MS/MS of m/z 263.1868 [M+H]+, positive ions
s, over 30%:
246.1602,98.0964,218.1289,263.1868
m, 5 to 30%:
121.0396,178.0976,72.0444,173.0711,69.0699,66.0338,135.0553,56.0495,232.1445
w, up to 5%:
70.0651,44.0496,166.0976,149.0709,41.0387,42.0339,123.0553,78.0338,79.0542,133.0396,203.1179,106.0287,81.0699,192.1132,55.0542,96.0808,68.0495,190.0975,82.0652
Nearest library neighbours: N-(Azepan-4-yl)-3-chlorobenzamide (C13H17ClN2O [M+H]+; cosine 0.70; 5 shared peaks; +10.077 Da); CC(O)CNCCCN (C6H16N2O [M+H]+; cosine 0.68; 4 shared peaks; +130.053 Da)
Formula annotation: C14H22N4O
Note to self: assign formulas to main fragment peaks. 246.1602 C14H20N3O+, 218.1289 C12H16N3O+, 178.0976 C9H12N3O+, 121.0396 C6H5N2O+, 98.0964 C6H12N+
List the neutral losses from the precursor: H3N (ammonia) to 246.1602; C2H7N (dimethylamine or ethylamine) to 218.1289
Give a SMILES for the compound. N(C)(C)C(=O)c1ccc(N2CCC(CCN)C2)nc1
Instrument: Orbitrap ID-X, MSn scans merged into one pseudo-MS2
Which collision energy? stepped or merged NCE 20/30/40/60
